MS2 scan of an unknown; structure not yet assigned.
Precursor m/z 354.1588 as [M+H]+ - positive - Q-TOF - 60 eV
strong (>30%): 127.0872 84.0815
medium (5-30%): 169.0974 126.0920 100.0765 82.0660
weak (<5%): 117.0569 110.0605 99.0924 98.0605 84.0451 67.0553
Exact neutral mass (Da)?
353.1506
Product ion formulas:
127.0872 C6H11N2O+; 126.0920 C7H12NO+; 100.0765 C5H10NO+; 84.0815 C5H10N+; 82.0660 C5H8N+
Fragment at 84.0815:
C5H10N+
Which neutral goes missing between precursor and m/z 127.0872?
C11H14ClNO2
Identify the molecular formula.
C17H24ClN3O3
Groups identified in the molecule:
amide; methoxy; urea; benzene ring; piperidine; aryl chloride
Putative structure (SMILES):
COC(CNC(=O)N1CCCC(NC(C)=O)C1)c1ccc(Cl)cc1
Assigned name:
N-[2-(4-chlorophenyl)-2-methoxyethyl]-3-acetamidopiperidine-1-carboxamide
